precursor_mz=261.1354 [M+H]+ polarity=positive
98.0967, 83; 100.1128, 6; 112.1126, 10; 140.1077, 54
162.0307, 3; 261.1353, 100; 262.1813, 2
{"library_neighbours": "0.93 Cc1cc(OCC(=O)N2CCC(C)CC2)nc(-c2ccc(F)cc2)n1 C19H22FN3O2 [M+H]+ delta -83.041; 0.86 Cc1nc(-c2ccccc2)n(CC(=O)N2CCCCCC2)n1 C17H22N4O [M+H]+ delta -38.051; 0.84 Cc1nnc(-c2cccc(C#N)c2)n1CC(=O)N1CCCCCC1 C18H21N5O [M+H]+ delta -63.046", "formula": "C13H16N4O2", "precursor_ion": "C13H17N4O2+", "fragments": "140.1077 C8H14NO+, 112.1126 C7H14N+, 98.0967 C6H12N+", "smiles": "N#Cc1cncn(CC(=O)N2CCCCCC2)c1=O", "instrument": "Bruker timsTOF Pro 2", "collision_energy": "20 eV", "ccs": "166.1"}
